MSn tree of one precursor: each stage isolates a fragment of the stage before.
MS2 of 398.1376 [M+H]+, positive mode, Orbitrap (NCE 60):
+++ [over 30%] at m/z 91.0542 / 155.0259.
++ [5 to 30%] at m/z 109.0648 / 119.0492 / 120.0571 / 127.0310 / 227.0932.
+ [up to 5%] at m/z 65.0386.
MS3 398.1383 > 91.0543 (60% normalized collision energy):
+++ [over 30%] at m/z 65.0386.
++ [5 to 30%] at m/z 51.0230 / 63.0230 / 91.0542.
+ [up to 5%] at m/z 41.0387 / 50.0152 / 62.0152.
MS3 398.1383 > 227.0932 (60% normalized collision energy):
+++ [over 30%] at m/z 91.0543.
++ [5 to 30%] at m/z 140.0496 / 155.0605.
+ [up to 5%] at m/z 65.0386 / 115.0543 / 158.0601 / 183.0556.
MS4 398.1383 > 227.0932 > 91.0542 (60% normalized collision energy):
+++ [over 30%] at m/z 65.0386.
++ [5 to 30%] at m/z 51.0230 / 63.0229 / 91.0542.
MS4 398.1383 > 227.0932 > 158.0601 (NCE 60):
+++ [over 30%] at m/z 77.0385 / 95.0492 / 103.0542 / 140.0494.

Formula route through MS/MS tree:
C20H21ClN5O2+ -(C13H14ClN5O2)-> C7H7+
C20H21ClN5O2+ -(C8H10ClNO)-> C12H11N4O+ -(C5H4N4O)-> C7H7+
- Neutral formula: C20H20ClN5O2
- In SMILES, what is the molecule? NC(=O)c1cnc(NCCc2ccc(O)c(Cl)c2)nc1NCc1ccccc1
